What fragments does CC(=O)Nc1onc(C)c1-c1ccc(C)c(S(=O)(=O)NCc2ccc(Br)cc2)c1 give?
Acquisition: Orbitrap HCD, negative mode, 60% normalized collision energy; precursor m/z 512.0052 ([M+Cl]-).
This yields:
(63.9618,337) / (64.9696,706) / (78.9182,914) / (144.0810,999) / (187.0866,788) / (210.0582,319) / (247.9376,329) / (251.0485,397)
